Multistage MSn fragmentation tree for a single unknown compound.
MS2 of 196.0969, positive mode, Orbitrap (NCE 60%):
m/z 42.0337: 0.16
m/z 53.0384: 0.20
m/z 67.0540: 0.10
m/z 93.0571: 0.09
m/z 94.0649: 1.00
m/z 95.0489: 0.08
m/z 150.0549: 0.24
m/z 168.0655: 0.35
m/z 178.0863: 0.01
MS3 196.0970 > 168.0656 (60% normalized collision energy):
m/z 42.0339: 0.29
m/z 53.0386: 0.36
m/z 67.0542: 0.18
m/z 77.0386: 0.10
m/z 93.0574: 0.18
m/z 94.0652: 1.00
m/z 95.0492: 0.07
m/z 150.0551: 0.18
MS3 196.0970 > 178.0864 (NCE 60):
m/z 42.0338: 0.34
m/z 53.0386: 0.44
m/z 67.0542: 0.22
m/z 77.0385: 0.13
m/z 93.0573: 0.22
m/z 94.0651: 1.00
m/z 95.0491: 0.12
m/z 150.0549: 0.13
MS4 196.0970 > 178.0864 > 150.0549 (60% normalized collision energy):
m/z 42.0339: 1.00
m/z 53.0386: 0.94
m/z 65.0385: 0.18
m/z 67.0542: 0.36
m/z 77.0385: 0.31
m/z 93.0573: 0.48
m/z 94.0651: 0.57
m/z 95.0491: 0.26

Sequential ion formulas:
C10H14NO3+ -(C2H4)-> C8H10NO3+
C10H14NO3+ -(H2O)-> C10H12NO2+ -(C2H4)-> C8H8NO2+
{"adduct": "[M+H]+", "formula": "C10H13NO3", "smiles": "CCn1c(C)cc(C)c(C(=O)O)c1=O"}
